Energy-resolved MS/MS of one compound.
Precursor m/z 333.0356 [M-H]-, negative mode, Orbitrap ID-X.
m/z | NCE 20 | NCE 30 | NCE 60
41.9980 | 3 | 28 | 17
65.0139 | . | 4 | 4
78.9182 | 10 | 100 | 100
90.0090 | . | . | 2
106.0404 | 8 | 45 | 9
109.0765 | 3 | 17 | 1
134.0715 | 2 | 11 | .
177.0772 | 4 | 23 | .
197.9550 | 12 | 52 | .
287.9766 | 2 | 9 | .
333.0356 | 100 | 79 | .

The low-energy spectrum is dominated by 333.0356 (C14H14BrN4O-), the high-energy spectrum by 78.9182 (Br-).
FRAGMENTS	197.9550 C7H5BrNO-, 177.0772 C8H9N4O-, 134.0715 C7H8N3-, 109.0765 C6H9N2-, 106.0404 C5H4N3-, 78.9182 Br-, 41.9980 CNO-
FORMULA	C14H15BrN4O
SMILES	CCn1ncc(C=NNC(=O)c2cccc(Br)c2)c1C
